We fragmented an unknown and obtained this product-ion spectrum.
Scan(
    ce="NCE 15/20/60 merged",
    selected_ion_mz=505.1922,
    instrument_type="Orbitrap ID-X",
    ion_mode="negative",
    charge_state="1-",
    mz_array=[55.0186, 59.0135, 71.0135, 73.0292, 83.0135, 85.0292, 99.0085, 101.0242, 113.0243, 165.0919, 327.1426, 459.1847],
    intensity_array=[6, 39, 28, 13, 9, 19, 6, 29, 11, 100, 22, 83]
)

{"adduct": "[M+HCOO]-", "neutral_losses": "CH2O2 (formic acid from the adduct) to 459.1847", "formula": "C21H32O11", "smiles": "CC(CCc1ccc(O)cc1)OC1OC(COC2OC(CO)C(O)C2O)C(O)C(O)C1O", "main_family": "Betulaceae"}
